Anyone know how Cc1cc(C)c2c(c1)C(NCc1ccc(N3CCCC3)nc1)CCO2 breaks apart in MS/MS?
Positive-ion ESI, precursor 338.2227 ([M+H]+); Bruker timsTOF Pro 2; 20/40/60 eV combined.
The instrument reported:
- 338.223|0.67
- 163.124|1.00
- 162.114|0.07
- 161.106|0.14
- 149.105|0.07
- 147.093|0.05
- 134.097|0.07
- 133.077|0.06
- 121.074|0.06
- 107.061|0.05
